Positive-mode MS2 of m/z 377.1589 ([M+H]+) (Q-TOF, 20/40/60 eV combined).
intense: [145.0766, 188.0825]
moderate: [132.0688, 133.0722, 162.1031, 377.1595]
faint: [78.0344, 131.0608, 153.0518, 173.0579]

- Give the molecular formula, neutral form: C19H19F3N4O
- Structure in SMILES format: CC(NC(=O)NCCc1cn2ccccc2n1)c1cccc(C(F)(F)F)c1
